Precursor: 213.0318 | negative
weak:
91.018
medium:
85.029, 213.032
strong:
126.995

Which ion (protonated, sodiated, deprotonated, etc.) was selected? [M-H]-
Candidate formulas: C6H9F3N2OS (+1.4 ppm), C9H11O4P (-2.0 ppm), C10H11ClO3 (-2.8 ppm); 7 CHNOPSFCl formulas within 5 ppm
Based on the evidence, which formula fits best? C10H11ClO3
Predicted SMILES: CC(C)(Oc1ccc(Cl)cc1)C(=O)O
Can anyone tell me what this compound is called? clofibric acid
Which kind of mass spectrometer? Orbitrap ID-X
Which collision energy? stepped or merged NCE 15/20/60
